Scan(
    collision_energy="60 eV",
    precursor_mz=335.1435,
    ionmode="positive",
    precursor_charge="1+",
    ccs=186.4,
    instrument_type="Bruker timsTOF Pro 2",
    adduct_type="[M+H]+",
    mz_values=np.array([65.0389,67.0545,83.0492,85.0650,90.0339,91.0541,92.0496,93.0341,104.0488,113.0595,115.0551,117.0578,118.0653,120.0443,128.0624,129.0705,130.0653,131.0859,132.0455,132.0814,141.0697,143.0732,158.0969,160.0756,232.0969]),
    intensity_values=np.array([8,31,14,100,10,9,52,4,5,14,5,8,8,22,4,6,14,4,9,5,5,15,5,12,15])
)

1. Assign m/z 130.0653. C9H8N+
2. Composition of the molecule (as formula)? C17H22N2O3S
3. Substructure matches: amide; thioether; benzene ring
4. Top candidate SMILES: O=C(Nc1cccc(C(=O)N2CCSCC2)c1)C1CCOCC1
